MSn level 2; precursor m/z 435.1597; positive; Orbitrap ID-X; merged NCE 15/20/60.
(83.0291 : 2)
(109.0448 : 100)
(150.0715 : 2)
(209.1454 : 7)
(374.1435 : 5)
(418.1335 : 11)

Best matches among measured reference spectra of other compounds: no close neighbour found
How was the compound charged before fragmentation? [M+H]+
Which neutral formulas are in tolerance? C21H24ClFN4O3 (+0.8 ppm), C11H27FN8O5S2 (-1.3 ppm), C13H31ClN6O4S2 (-2.9 ppm), C11H24F2N8O6S (+3.8 ppm), C20H27N4O3PS (-4.0 ppm); 112 CHNOPSFCl formulas within 5 ppm
Which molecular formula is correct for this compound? C21H24ClFN4O3
Observed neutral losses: H3N (ammonia) to 418.1335
Chemical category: Benzenoids > Benzene and substituted derivatives > N-phenylureas
What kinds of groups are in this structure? amide, tertiary amine, urea, benzene ring, piperazine, aryl fluoride, aryl chloride
Translate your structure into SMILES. CC1CN(Cc2ccc(F)cc2)CCN1C(=O)COc1ccc(Cl)cc1NC(N)=O
